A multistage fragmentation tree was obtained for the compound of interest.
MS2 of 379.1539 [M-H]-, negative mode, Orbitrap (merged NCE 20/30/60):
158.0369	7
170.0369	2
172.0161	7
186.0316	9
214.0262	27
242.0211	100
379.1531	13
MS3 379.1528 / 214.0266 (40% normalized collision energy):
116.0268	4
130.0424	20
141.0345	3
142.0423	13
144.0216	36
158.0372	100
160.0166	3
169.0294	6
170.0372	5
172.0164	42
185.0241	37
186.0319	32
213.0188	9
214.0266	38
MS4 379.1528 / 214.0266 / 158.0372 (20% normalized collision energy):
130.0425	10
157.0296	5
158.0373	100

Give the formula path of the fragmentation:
C23H23O5-, minus C11H17O gives C12H6O4-, minus C2O2 gives C10H6O2-
What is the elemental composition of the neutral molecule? C23H24O5
Which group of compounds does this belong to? Benzopyrans / 1-benzopyrans
Classify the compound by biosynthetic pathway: Shikimates and Phenylpropanoids / Xanthones
Top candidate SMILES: CC(C)=CCCC(C)=CCOc1ccc2oc3cc(O)cc(O)c3c(=O)c2c1
Name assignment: 7-[(2E)-3,7-dimethylocta-2,6-dienoxy]-1,3-dihydroxyxanthen-9-one
Source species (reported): Cratoxylum cochinchinense
